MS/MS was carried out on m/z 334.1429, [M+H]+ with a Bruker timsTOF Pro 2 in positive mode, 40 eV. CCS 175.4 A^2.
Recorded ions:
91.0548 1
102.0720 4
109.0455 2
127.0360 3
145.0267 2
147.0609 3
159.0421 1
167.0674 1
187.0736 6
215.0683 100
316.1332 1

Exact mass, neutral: 333.1352. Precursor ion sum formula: C16H20F4NO2+. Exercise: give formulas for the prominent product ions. 215.0683 C11H10F3O+; 102.0720 C5H9FN+. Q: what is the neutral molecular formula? C16H19F4NO2. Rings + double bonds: 6. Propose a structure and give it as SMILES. CC(C)(c1ccc(C(=O)N2CC(F)CC2CO)cc1)C(F)(F)F.
